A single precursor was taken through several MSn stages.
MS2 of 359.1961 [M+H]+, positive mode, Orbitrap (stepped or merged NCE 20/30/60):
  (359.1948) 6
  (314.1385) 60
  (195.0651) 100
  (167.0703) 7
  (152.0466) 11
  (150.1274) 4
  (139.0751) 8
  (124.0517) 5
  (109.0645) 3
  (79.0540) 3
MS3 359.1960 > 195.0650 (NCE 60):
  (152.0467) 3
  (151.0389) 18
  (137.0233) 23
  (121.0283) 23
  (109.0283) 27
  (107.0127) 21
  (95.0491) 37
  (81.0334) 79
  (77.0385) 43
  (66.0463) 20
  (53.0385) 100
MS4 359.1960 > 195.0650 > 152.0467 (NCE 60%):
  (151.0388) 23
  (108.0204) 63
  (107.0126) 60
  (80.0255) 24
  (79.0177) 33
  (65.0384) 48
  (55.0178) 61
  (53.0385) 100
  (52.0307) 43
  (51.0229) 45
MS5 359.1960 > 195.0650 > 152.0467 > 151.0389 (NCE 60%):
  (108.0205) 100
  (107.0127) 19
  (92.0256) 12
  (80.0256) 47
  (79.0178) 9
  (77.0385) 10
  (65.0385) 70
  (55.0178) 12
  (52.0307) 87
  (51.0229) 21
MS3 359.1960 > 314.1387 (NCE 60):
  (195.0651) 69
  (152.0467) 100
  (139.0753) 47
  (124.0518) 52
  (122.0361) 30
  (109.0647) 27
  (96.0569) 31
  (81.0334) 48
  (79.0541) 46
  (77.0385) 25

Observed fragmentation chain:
C20H27N2O4+ -(C10H16N2)-> C10H11O4+ -(C2H3O)-> C8H8O3+ -(H)-> C8H7O3+
C20H27N2O4+ -(C2H7N)-> C18H20NO4+
formula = C20H26N2O4
smiles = COc1cc(C(=O)NCC(c2ccccc2)N(C)C)cc(OC)c1OC
